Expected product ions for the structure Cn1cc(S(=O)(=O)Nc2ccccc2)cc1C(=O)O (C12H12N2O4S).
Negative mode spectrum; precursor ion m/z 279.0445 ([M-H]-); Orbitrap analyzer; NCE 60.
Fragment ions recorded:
strong (>30%): 91.042 [C6H5N-]
medium (5-30%): 92.050 [C6H6N-] 116.050 117.045 155.061 80.050 [C5H6N-] 95.037 [C5H5NO-] 63.962 [O2S-] 156.068
weak (<5%): 64.019 [C4H2N-] 90.034 [C6H4N-] 144.012 [C5H6NO2S-]
